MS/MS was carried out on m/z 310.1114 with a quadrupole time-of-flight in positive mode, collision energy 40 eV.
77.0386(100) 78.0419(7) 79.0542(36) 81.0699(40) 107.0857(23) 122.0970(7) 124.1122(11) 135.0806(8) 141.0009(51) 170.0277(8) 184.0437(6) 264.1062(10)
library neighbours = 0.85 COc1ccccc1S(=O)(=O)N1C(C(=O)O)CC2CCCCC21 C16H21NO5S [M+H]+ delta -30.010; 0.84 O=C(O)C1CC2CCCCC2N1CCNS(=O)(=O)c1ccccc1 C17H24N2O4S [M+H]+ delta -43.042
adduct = [M+H]+
neutral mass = 309.1035
formula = C15H19NO4S
fragments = 264.1062 C14H18NO2S+, 170.0277 C7H8NO2S+, 141.0009 C6H5O2S+, 124.1122 C8H14N+, 107.0857 C8H11+, 81.0699 C6H9+, 79.0542 C6H7+, 77.0386 C6H5+
smiles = O=C(O)C1CC2CCCCC2N1S(=O)(=O)c1ccccc1
